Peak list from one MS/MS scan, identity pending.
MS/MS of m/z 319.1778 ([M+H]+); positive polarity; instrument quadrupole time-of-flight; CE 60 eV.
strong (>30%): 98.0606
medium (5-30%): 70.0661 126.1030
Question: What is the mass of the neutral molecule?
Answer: 318.1692
Question: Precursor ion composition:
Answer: C16H23N4O3+
Question: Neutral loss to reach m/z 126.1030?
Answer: C10H11NO3
Question: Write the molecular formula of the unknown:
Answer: C16H22N4O3
Question: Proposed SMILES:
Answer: CN1C(=O)CCC1C(=O)N1CCC(c2noc(C3CC3)n2)CC1
